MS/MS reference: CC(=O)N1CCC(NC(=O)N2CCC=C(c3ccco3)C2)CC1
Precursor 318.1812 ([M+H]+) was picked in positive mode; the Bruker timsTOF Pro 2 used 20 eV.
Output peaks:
121.065(45); 123.095(42); 127.088(73); 133.067(34); 148.077(126); 150.092(1000); 169.098(266); 176.072(196); 193.096(34); 318.181(139)
Collision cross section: 175.9
